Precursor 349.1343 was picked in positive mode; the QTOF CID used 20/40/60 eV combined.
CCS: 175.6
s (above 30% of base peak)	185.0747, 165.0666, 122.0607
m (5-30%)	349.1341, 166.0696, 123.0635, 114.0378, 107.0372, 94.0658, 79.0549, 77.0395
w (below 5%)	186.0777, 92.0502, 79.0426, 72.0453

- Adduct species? [M+H]+
- Determine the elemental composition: C16H20N4O3S
- Which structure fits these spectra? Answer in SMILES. N1(C(=O)NCc2cccc(OC)n2)CCOC(c2nc(C)cs2)C1
